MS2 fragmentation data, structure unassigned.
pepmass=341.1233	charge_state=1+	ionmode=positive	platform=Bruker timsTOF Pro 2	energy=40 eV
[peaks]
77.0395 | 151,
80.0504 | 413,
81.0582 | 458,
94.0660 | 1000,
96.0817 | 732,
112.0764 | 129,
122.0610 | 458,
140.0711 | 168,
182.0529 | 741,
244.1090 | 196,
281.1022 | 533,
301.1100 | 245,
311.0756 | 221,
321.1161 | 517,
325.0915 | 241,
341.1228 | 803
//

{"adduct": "[M+H]+", "neutral_mass": "340.1147", "precursor_ion": "C15H16F3N4O2+", "fragments": "325.0915 C14H12F3N4O2+; 321.1161 C15H15F2N4O2+; 311.0756 C13H10F3N4O2+; 301.1100 C15H14FN4O2+; 281.1022 C15H13N4O2+", "neutral_losses": "FH (hydrogen fluoride) to 321.1161", "formula": "C15H15F3N4O2", "rdbe": "9", "groups": "carboxylic acid; pyrazole; pyrimidine; trifluoromethyl", "smiles": "C(=O)(O)c1cnc(C=Cc2cc(C(F)(F)F)nn2C)nc1C(C)C"}
